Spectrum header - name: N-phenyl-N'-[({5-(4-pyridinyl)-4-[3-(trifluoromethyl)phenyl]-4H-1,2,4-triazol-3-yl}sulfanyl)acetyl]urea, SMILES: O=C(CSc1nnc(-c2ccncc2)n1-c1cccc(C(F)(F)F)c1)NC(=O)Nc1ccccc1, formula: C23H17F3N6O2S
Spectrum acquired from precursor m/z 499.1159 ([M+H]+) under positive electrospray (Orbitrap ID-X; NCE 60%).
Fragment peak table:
{"peaks": {"105.0447": 100, "132.0556": 39, "106.0287": 35, "104.0494": 14, "78.0337": 9, "119.0604": 8, "321.0421": 7, "177.0661": 5, "160.0506": 5, "323.0576": 4, "96.0443": 3, "293.0359": 3}}
